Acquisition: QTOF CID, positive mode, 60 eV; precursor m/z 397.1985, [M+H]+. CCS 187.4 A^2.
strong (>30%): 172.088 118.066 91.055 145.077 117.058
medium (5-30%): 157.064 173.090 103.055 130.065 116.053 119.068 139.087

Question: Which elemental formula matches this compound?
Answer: C20H24N6O3
Question: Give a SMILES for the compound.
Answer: CC(NC(=O)CCN1C(=O)NC2(CCCC2)C1=O)c1ccc(-n2cncn2)cc1
